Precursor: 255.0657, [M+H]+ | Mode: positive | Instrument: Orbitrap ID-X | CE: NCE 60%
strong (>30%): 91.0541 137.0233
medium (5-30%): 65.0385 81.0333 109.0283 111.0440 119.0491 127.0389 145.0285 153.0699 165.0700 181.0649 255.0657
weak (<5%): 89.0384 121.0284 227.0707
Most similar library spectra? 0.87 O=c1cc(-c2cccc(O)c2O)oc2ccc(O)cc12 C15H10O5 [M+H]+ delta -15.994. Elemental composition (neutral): C15H10O4. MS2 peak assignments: 227.0707 C14H11O3+, 145.0285 C9H5O2+, 119.0491 C8H7O+, 65.0385 C5H5+. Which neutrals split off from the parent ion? CO (carbon monoxide) to 227.0707. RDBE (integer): 11. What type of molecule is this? Flavonoids / Flavones. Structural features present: phenol; benzene ring. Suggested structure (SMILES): O=c1cc(-c2ccccc2O)oc2ccc(O)cc12. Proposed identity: 6,2'-Dihydroxyflavone.
